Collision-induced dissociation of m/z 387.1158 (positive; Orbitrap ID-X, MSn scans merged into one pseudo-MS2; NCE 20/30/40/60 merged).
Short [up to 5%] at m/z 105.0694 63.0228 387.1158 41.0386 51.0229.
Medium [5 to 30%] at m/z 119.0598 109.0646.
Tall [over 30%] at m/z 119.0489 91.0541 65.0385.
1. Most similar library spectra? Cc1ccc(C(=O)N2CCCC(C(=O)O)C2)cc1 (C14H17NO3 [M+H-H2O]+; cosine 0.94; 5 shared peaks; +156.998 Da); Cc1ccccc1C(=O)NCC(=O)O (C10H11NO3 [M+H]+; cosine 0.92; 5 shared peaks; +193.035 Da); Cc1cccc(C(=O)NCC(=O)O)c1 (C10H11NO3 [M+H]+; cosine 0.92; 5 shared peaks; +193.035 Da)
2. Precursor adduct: [M+H]+
3. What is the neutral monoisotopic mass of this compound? 386.1089
4. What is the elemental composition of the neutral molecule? C23H18N2O2S
5. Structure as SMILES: Cc1ccc(C(=O)CSc2nccn(-c3cccc4ccccc34)c2=O)cc1
